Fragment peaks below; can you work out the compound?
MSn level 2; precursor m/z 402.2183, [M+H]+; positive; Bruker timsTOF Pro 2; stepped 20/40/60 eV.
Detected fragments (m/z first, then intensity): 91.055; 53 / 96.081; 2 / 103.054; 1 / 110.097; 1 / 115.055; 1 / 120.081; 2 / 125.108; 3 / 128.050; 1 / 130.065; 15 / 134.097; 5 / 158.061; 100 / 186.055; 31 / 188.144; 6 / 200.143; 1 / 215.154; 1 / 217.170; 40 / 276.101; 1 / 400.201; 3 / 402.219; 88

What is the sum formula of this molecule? C25H27N3O2. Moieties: amide; tertiary amine; benzene ring; pyridine; pyrrolidine. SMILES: O=C(Cc1cc2ccccc2[nH]c1=O)N1CCC2(CCN(Cc3ccccc3)C2)C1.
